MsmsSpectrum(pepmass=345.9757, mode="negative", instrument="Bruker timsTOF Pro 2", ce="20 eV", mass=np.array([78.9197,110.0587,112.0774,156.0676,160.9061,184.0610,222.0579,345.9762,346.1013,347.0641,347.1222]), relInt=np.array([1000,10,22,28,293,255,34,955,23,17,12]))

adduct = [M-H]-
formula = C12H14BrNO4S
smiles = O=C(O)CN(C(=O)c1sccc1Br)C1CCOCC1
